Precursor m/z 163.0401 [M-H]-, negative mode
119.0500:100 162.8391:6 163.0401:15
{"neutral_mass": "164.0473", "formula": "C9H8O3", "fragments": "119.0500 C8H7O-", "neutral_losses": "CO2 (carbon dioxide) to 119.0500", "np_class": "Shikimates and Phenylpropanoids; Phenylpropanoids (C6-C3)", "smiles": "O=C(O)C=Cc1ccc(O)cc1", "name": "p-coumaric acid", "instrument": "Orbitrap ID-X", "collision_energy": "20% (normalized)"}
